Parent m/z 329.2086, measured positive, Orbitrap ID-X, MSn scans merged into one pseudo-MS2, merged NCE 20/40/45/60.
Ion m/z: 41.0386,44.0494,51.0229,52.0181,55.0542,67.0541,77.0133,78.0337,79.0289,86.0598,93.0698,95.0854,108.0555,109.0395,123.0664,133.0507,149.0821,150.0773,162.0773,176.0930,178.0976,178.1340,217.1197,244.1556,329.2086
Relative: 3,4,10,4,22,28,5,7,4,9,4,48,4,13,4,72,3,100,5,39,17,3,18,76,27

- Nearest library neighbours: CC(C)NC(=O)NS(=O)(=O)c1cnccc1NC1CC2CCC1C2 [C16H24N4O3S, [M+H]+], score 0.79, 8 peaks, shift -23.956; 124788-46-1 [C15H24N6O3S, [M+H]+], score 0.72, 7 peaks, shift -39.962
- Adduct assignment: [M+H]+
- What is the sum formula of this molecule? C17H24N6O
- Degrees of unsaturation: 9
- Deduced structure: CC(=O)N1CCN(c2ncnc3c2cnn3C)CC12CCCCC2
